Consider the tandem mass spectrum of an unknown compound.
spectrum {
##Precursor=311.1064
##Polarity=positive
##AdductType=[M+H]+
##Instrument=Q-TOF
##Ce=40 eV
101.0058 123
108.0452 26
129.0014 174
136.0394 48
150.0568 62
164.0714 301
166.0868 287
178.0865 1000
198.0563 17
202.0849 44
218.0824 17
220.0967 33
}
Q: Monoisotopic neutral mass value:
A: 310.0987
Q: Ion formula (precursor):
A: C14H19N2O4S+
Q: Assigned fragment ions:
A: 220.0967 C12H14NO3+, 202.0849 C12H12NO2+, 178.0865 C10H12NO2+, 166.0868 C9H12NO2+, 164.0714 C9H10NO2+, 136.0394 C7H6NO2+, 129.0014 C5H5O2S+, 101.0058 C4H5OS+
Q: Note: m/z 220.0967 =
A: C12H14NO3+
Q: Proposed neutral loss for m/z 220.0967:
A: C2H5NOS
Q: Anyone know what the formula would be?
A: C14H18N2O4S
Q: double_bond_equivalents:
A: 7
Q: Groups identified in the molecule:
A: amide, thioether, benzene ring
Q: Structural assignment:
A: NC(=O)CSCCC(=O)Nc1ccc2c(c1)OCCCO2
